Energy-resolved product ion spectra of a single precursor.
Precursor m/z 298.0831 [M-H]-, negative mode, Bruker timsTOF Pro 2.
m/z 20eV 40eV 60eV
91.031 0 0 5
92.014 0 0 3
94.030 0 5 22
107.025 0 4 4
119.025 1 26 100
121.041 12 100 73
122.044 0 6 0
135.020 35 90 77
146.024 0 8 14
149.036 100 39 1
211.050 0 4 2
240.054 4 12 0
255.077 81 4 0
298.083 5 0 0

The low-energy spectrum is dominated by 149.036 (C7H5N2O2-), the high-energy spectrum by 119.025 (C6H3N2O-).
Key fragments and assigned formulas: 149.036 C7H5N2O2-, 146.024 C8H4NO2-, 135.020 C6H3N2O2-, 121.041 C6H5N2O-, 119.025 C6H3N2O-
Predicted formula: C15H13N3O4
What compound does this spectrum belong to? N-(3-methoxyphenyl)-2-{2-oxo-2H,3H-[1,3]oxazolo[4,5-b]pyridin-3-yl}acetamide
Structure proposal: COc1cccc(NC(=O)Cn2c(=O)oc3cccnc32)c1
